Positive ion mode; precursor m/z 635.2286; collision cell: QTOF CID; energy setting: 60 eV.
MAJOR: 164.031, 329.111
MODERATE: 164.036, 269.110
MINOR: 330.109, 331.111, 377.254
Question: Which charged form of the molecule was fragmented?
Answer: [2M+Na]+
Question: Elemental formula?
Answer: C13H17F3N2O3
Question: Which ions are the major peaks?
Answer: 164.031 C6H5F3NO+
Question: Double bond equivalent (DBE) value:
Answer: 5
Question: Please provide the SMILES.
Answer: Cc1nc(C(=O)N2CCCCC2C(O)C(F)(F)F)c(C)o1
